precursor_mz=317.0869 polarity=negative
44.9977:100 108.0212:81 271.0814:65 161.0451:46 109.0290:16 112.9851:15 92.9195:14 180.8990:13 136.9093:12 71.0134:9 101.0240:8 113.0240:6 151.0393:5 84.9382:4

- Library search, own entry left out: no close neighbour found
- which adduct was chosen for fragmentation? [M+HCOO]-
- Mass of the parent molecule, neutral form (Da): 272.0896
- Which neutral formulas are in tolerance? C6H17FN6OS2 (-0.9 ppm), C13H15ClF2N2 (-1.8 ppm), C10H18F2O4S (-2.5 ppm), C12H16O7 (-3.3 ppm); 15 CHNOPSFCl formulas within 5 ppm
- Provide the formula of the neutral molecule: C12H16O7
- What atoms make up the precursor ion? C13H17O9-
- Chemical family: Carbohydrates and carbohydrate conjugates
- SMILES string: OCC1OC(Oc2ccc(O)cc2)C(O)C(O)C1O
- Taxonomic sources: Arctostaphylos uva-ursi, Pyrus communis, Viburnum dilatatum, Vaccinium arctostaphylos, among others
- Instrument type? Orbitrap ID-X
- CE: NCE 15/20/60 merged
